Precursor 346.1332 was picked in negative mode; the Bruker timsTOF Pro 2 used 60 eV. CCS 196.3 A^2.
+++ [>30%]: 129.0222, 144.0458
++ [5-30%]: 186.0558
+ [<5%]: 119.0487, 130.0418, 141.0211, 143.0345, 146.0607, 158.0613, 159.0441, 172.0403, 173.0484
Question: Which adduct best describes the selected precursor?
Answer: [M-H]-
Question: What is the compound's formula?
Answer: C18H22ClN3O2
Question: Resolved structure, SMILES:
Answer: CCOc1ccc(C2CC2NC(=O)Cn2nc(C)c(Cl)c2C)cc1
